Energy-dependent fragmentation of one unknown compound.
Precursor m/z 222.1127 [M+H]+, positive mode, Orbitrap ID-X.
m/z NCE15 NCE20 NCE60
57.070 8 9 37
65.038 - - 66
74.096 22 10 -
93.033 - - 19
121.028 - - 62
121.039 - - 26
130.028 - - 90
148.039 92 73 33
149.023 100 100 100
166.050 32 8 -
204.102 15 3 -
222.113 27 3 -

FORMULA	C12H15NO3
SMILES	c1(C(=O)O)ccccc1C(=O)NC(C)(C)C
NAME	2-(tert-butylcarbamoyl)benzoic acid
